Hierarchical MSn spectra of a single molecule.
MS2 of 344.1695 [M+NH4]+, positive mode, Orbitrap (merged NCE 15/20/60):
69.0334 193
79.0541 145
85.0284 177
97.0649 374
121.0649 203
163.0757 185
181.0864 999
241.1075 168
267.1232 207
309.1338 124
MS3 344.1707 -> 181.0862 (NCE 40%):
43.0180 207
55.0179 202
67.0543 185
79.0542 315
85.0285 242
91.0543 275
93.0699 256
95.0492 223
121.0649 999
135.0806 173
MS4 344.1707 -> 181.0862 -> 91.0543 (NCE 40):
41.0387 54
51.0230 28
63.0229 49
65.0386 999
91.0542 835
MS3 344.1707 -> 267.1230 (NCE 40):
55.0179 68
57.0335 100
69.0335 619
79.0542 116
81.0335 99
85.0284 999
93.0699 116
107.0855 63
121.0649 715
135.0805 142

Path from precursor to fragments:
C16H26NO7+ -(C6H13NO4)-> C10H13O3+
C16H26NO7+ -(C2H7NO2)-> C14H19O5+
From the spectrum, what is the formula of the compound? C16H22O7. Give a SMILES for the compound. CC=CC(=O)OC1C=CC(O)C(OC(C)=O)CCC(=O)OC1C.
